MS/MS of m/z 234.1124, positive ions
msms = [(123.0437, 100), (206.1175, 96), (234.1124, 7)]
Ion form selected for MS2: [M+H-H2O]+. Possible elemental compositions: C13H17NO4 (-0.3 ppm), C11H19F2NOS (+0.6 ppm), C8H18ClN5O2 (+3.1 ppm), C7H18N5O3P (+3.8 ppm), C10H18FNO5 (-4.8 ppm). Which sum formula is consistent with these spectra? C13H17NO4. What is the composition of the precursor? C13H16NO3+. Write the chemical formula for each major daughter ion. 206.1175 C12H16NO2+, 123.0437 C7H7O2+. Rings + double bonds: 6. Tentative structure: Cc1cc(C)c(C(=O)N2CCCCC2C(=O)O)o1. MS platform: Orbitrap ID-X. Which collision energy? NCE 20%.
